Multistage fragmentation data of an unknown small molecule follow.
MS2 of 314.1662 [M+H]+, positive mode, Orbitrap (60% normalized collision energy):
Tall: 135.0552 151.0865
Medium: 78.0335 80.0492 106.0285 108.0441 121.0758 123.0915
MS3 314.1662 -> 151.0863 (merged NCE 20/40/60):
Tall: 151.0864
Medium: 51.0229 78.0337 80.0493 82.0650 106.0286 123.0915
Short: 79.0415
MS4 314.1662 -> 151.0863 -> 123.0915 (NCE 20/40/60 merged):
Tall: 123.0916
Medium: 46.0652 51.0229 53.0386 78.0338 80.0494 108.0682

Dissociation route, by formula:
C18H21FN3O+ -(C10H10FN)-> C8H11N2O+ -(CO)-> C7H11N2+
{"formula": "C18H20FN3O", "smiles": "CN(C)c1ccc(C(=O)N2CCC(c3ccccc3F)C2)cn1"}
